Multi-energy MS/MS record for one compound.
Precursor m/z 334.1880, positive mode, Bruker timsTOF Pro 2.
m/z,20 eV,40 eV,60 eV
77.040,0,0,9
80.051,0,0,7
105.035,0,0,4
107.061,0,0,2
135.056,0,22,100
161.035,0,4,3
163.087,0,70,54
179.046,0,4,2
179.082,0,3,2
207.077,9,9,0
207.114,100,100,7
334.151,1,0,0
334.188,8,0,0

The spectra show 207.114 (C11H15N2O2+) as the strongest signal at low energy, with 135.056 (C7H7N2O+) taking its place at high energy.
{"adduct": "[M+H]+", "formula": "C16H23N5O3", "smiles": "CCn1nc(C(=O)N(C)Cc2nc(C)no2)c2c1C(C)OC(C)C2"}
